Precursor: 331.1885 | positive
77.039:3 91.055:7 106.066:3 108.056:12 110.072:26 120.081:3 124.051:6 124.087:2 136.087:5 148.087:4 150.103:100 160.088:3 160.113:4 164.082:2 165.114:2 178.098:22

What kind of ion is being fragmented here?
[M+H]+
What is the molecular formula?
C16H22N6O2
Determine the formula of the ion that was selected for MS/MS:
C16H23N6O2+
Which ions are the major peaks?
178.098 C9H12N3O+; 150.103 C8H12N3+; 110.072 C5H8N3+
IHD?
9
Inferred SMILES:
Cn1ccc(N2CCCC(n3cc(CC(O)C4CC4)nn3)C2=O)n1
Which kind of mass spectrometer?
Bruker timsTOF Pro 2
Which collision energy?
40 eV
Collision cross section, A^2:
185.0
